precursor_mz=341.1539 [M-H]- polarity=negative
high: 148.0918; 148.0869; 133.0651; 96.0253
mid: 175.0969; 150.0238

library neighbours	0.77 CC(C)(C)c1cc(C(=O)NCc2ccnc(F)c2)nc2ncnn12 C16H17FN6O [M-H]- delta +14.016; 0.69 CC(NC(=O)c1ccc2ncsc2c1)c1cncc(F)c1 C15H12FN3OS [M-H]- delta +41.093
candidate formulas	C16H26N2O4S (-0.4 ppm), C17H19FN6O (+2.2 ppm), C13H25ClF2N4O2 (-6.5 ppm), C13H28Cl2N4O2 (+6.6 ppm); 54 CHNOPSFCl formulas within 10 ppm
formula	C17H19FN6O
fragments	96.0253 C5H3FN-
smiles	CC(NC(=O)c1cc(C(C)(C)C)n2ncnc2n1)c1cncc(F)c1
instrument	Bruker timsTOF Pro 2
collision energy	60 eV
ccs	187.7
